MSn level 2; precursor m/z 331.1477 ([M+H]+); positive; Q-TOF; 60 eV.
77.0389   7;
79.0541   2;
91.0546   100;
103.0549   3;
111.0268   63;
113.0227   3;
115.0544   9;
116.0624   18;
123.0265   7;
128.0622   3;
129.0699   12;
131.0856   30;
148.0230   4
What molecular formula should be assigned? C18H22N2O2S
Product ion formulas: 131.0856 C10H11+; 129.0699 C10H9+; 116.0624 C9H8+; 111.0268 C6H7S+; 91.0546 C7H7+
Informative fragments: 91.0546 = benzyl/tropylium; 77.0389 = phenyl
IHD? 9
Groups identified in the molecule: alcohol, urea, benzene ring, thiophene
Structure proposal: O=C(NC(CCCO)c1ccccc1)N1CCc2sccc2C1
